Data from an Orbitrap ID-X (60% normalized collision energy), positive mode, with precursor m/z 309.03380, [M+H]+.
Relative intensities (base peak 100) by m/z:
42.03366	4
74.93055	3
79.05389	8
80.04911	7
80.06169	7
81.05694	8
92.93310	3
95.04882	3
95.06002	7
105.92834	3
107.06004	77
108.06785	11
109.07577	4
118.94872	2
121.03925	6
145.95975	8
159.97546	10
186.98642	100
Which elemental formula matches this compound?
C12H13BrN4O
Top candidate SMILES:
Cc1nn(CC(=O)Nc2cccnc2)c(C)c1Br
